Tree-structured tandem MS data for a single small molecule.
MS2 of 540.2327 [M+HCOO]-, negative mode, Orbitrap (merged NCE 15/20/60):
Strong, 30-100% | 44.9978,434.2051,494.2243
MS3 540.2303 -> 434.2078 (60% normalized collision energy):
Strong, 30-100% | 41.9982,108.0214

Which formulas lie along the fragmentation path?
C26H33F3N3O6- -(CH5F3O2)-> C25H28N3O4-
FORMULA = C25H32F3N3O4
CLASS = Organoheterocyclic compounds > Indoles and derivatives > Indolecarboxylic acids and derivatives
SMILES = CC(Cc1cc2c(c(C(N)=O)c1)N(CCCO)CC2)NCCOc1ccccc1OCC(F)(F)F
NAME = Silodosin
